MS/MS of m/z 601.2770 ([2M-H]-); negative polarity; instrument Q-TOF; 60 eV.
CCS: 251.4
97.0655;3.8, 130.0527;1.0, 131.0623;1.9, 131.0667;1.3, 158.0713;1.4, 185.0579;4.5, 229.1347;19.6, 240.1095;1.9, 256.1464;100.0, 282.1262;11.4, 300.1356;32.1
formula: C16H19N3O3
fragments: 300.1356 C16H18N3O3-; 282.1262 C16H16N3O2-; 256.1464 C15H18N3O-
smiles: CC(C)(CC(=O)O)CC(=O)Nc1cnn(-c2ccccc2)c1
name: 3,3-dimethyl-4-[(1-phenyl-1H-pyrazol-4-yl)carbamoyl]butanoic acid
